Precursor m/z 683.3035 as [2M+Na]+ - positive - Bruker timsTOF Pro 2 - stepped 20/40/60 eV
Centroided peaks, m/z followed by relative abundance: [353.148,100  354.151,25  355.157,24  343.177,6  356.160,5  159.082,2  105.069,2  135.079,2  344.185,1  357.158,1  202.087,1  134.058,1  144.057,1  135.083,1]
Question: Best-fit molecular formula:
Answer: C18H22N2O4
Question: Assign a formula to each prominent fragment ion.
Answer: 353.148 C18H22N2NaO4+
Question: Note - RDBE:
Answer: 9
Question: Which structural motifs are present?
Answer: amide, alcohol, methoxy, benzene ring, pyrrolidine
Question: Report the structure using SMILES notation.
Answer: COc1cccc(C2CC(O)CN2C(=O)c2cc(C(C)C)on2)c1
